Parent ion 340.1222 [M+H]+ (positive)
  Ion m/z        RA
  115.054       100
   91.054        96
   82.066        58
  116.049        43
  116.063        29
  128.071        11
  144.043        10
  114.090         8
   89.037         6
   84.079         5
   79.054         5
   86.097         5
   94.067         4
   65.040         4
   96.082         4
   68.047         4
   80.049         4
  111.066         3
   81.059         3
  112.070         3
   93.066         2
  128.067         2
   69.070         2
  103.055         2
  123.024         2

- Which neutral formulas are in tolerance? C17H17N5OS (-1.3 ppm), C16H21NO5S (+2.6 ppm), C19H18ClN3O (+3.2 ppm), C11H19ClF5N3O (+3.7 ppm), C9H18FN7O4S (+7.1 ppm); 63 CHNOPSFCl formulas within 10 ppm
- Empirical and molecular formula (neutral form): C16H21NO5S
- Which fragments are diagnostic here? 91.054 = benzyl/tropylium
- Identify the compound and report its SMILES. CC1(C)CN(S(=O)(=O)c2ccc(C3CC3)cc2)C(C(=O)O)CO1
- Which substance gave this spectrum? 4-(4-cyclopropylbenzenesulfonyl)-6,6-dimethylmorpholine-3-carboxylic acid
- MS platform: Bruker timsTOF Pro 2
- Which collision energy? 60 eV
- CCS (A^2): 172.7
